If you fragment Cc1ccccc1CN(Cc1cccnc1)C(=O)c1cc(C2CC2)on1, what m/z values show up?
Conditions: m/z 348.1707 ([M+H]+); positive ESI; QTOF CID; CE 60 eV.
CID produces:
mass_to_charge 77.040; intensity 0.22 / mass_to_charge 79.043; intensity 0.03 / mass_to_charge 79.056; intensity 0.20 / mass_to_charge 80.051; intensity 0.03 / mass_to_charge 92.050; intensity 0.08 / mass_to_charge 93.058; intensity 0.17 / mass_to_charge 94.066; intensity 0.08 / mass_to_charge 103.055; intensity 0.22 / mass_to_charge 105.071; intensity 1.00 / mass_to_charge 107.061; intensity 0.05 / mass_to_charge 135.056; intensity 0.09
Collision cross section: 187.0
